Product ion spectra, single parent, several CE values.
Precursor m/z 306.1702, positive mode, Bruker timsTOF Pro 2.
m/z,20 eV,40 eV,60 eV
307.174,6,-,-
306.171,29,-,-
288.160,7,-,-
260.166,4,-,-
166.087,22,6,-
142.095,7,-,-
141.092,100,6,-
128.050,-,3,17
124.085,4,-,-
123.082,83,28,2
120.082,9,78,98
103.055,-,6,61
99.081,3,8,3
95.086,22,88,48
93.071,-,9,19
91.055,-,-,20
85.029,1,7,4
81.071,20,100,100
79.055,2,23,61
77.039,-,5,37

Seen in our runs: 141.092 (C8H13O2+) tops the low-energy scan, 81.071 (C6H9+) tops the high-energy scan.
{"adduct": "[M+H]+", "fragments": "166.087 C9H12NO2+, 141.092 C8H13O2+, 128.050 C9H6N+, 123.082 C8H11O+, 120.082 C8H10N+, 103.055 C8H7+, 95.086 C7H11+, 93.071 C7H9+", "formula": "C17H23NO4", "smiles": "CC1CCC(CCC(=O)NC(Cc2ccccc2)C(=O)O)O1"}
